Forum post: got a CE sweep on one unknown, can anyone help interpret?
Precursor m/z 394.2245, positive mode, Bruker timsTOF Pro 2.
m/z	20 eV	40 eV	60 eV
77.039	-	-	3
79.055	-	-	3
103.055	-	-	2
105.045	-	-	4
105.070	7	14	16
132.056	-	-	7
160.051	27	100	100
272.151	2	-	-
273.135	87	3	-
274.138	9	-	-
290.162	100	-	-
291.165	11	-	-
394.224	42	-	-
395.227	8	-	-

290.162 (C14H20N5O2+) is most intense at low collision energy but is overtaken by 160.051 (C8H6N3O+) at high collision energy.
Q: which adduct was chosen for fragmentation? [M+H]+. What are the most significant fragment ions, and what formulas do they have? 290.162 C14H20N5O2+, 273.135 C14H17N4O2+, 160.051 C8H6N3O+, 105.070 C8H9+. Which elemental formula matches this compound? C22H27N5O2. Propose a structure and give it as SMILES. N(CC1(NC(C)c2ccccc2)CCOCC1)C(=O)c1cnn2ccc(C)nc12.
